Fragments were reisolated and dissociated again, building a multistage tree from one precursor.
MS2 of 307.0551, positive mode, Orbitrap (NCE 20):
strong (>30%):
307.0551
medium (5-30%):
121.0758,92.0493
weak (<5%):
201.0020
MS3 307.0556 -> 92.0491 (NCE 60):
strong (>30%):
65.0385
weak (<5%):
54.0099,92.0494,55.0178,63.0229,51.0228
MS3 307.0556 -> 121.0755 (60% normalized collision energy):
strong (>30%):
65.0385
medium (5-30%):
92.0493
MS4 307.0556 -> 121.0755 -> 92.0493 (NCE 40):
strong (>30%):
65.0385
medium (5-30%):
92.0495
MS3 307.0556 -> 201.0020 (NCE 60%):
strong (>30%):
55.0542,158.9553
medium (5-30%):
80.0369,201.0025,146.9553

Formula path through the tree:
C13H16BrN4+ -(C7H10BrN3)-> C6H6N+
C13H16BrN4+ -(C6H7BrN2)-> C7H9N2+ -(CH3N)-> C6H6N+
C13H16BrN4+ -(C6H6N2)-> C7H10BrN2+
1. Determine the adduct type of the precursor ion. [M+H]+
2. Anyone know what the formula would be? C13H15BrN4
3. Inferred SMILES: Brc1cnn(CC2CN(Cc3cccnc3)C2)c1
4. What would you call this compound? 3-({3-[(4-bromo-1H-pyrazol-1-yl)methyl]azetidin-1-yl}methyl)pyridine
